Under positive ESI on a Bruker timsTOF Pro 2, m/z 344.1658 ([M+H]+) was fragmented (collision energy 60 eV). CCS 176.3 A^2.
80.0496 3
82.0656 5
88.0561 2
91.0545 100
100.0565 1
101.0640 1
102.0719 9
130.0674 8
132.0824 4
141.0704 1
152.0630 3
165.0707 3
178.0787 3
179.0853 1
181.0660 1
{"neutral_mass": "343.1584", "candidate_formulas": "C20H22FNO3 (+0.4 ppm), C13H30NO5PS (+0.9 ppm), C15H25N3O4S (+5.7 ppm), C15H28F3NS2 (-8.8 ppm); 46 CHNOPSFCl formulas within 10 ppm", "formula": "C20H22FNO3", "smiles": "O=C(COc1ccccc1Cc1ccccc1)N1CC(F)CC1CO", "name": "2-(2-benzylphenoxy)-1-[(2S,4S)-4-fluoro-2-(hydroxymethyl)pyrrolidin-1-yl]ethan-1-one"}
